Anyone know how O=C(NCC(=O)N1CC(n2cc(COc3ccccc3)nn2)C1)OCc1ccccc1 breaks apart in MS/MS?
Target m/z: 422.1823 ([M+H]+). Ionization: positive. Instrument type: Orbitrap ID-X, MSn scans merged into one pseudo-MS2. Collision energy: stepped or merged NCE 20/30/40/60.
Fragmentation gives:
Strong (>30%)	65.038 [C5H5+],91.054 [C7H7+]
Medium (5-30%)	56.049 [C3H6N+],109.076,137.071,422.182 [C22H24N5O4+]
Weak (<5%)	51.023,80.049 [C5H6N+]
